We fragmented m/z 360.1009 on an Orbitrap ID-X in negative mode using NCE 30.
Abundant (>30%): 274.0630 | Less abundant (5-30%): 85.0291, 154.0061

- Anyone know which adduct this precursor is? [M-H]-
- Candidate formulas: C19H20ClNO4 (+0.3 ppm), C12H19F4N3O3S (-0.4 ppm), C23H14F3N (+0.9 ppm), C15H21FNO6P (-2.4 ppm); 46 CHNOPSFCl formulas within 5 ppm
- Formula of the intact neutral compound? C19H20ClNO4
- Major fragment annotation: 274.0630 C15H13ClNO2-, 154.0061 C7H5ClNO-, 85.0291 C4H5O2-
- What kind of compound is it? Benzene and substituted derivatives / Phenoxyacetic acid derivatives
- Functional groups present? carboxylic acid, amide, benzene ring, aryl chloride
- What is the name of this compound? bezafibrate
- Annotation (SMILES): CC(C)(Oc1ccc(CCNC(=O)c2ccc(Cl)cc2)cc1)C(=O)O
